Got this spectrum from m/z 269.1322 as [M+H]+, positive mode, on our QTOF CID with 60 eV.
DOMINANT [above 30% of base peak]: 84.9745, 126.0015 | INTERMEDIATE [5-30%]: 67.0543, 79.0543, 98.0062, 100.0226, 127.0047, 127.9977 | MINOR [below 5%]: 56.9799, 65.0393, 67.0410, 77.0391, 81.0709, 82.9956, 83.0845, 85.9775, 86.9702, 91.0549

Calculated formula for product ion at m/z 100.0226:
C4H6NS+
For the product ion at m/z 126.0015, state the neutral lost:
C8H17NO
Elemental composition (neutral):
C13H20N2O2S
What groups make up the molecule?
amide
Assigned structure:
Cc1nscc1C(=O)NCC1CCOC1C(C)C
